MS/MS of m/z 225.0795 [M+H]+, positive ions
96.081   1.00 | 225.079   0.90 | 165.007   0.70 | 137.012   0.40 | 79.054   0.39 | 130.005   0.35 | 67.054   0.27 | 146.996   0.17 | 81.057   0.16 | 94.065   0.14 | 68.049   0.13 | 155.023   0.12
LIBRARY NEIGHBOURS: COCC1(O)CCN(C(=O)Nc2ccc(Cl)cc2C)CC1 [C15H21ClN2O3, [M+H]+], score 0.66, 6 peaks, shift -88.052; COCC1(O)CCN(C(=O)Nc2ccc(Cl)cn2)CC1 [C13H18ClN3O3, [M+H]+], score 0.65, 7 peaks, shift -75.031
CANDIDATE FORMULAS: C6H10F2N4O3 (+0.6 ppm), C8H14ClFN2O2 (-2.5 ppm), C11H13ClN2O (+2.6 ppm), C10H13N2O2P (+3.4 ppm); 8 CHNOPSFCl formulas within 5 ppm
FORMULA: C11H13ClN2O
FRAGMENTS: 130.005 C5H5ClNO+, 96.081 C6H10N+, 94.065 C6H8N+, 81.057 C5H7N+, 79.054 C6H7+, 68.049 C4H6N+, 67.054 C5H7+
INSTRUMENT: Orbitrap ID-X
COLLISION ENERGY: 30% (normalized)
